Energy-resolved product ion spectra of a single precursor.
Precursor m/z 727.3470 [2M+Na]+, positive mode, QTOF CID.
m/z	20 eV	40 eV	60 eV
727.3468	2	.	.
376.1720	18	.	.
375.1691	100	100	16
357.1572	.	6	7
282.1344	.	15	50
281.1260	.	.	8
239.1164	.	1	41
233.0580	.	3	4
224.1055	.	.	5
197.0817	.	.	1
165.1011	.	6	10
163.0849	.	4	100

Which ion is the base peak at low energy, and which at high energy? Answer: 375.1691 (C21H24N2NaO3+) and 163.0849 (C7H12N2NaO+), respectively.
1. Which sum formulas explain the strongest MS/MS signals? 375.1691 C21H24N2NaO3+, 239.1164 C13H16N2NaO+, 163.0849 C7H12N2NaO+
2. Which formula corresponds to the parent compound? C21H24N2O3
3. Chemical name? 2-[1-(2-phenoxy-2-phenylacetyl)piperidin-4-yl]acetamide
4. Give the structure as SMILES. NC(=O)CC1CCN(C(=O)C(Oc2ccccc2)c2ccccc2)CC1
